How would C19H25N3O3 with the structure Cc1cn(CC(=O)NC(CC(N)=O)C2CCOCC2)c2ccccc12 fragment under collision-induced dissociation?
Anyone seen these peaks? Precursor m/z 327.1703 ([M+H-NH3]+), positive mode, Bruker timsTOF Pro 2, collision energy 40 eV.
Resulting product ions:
77.0386	10	C6H5+
91.0541	12	C7H7+
93.0694	9	C7H9+
144.0814	100	C10H10N+
172.0757	3	C11H10NO+
